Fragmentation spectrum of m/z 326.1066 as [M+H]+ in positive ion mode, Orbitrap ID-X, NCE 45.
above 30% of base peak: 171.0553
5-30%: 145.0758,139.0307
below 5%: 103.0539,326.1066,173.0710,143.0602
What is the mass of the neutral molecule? 325.0982. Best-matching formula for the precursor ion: C18H17ClN3O+. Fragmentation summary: 171.0553 C10H7N2O+; 145.0758 C9H9N2+; 139.0307 C8H8Cl+; 103.0539 C8H7+. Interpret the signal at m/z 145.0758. C9H9N2+. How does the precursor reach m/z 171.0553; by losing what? C8H10ClN. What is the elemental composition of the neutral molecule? C18H16ClN3O. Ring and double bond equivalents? 12. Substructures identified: amide; benzene ring; pyridine; aryl chloride. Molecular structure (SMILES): O=C(NCCc1ccc(Cl)cc1)c1cccn1-c1cccnc1. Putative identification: N-[2-(4-CHLOROPHENYL)ETHYL]-1-(PYRIDIN-3-YL)-1H-PYRROLE-2-CARBOXAMIDE.
